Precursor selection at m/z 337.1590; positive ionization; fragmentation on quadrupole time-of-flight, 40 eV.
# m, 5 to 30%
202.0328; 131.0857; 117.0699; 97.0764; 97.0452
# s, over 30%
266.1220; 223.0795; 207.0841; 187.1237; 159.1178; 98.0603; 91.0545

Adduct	[M+H]+
Formula	C17H24N2O3S
Groups	lactam, sulfonamide, benzene ring
Smiles	O=C1CCN(S(=O)(=O)c2ccc(C3CCCCC3)cc2)CCN1
